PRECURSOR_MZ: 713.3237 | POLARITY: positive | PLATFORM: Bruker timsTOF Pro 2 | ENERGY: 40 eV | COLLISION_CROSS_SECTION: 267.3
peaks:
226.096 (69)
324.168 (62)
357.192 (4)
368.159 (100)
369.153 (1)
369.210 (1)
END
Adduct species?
[2M+Na]+
What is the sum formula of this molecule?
C18H23N3O4
Assign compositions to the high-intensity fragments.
368.159 C18H23N3NaO4+, 324.168 C17H23N3NaO2+, 226.096 C11H13N3NaO+
What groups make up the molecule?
carboxylic acid; amide; benzene ring; indole
Translate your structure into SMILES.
CNC(=O)Cn1ccc2ccc(NC(=O)C(C(=O)O)C(C)(C)C)cc21
Name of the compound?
3,3-dimethyl-2-({1-[(methylcarbamoyl)methyl]-1H-indol-6-yl}carbamoyl)butanoic acid
